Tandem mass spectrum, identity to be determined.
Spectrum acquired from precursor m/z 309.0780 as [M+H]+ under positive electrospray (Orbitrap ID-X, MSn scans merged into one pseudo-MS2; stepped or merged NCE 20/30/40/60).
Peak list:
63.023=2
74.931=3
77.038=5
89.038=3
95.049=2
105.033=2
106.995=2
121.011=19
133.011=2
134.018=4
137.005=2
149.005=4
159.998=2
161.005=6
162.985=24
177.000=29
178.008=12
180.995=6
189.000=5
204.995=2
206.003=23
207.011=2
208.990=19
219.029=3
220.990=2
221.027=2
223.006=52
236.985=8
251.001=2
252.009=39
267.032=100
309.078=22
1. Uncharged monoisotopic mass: 308.0718
2. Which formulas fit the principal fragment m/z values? 267.032 C12H11O5S+, 252.009 C11H8O5S+, 223.006 C10H7O4S+, 206.003 C10H6O3S+, 177.000 C9H5O2S+
3. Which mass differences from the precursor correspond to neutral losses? C3H6 (propene) to 267.032
4. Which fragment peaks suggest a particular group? 77.038 = phenyl
5. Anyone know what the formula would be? C15H16O5S
6. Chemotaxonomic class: Isothiochromenes
7. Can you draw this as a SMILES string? COc1ccc2cc(C(=O)OC(C)C)sc(=O)c2c1OC
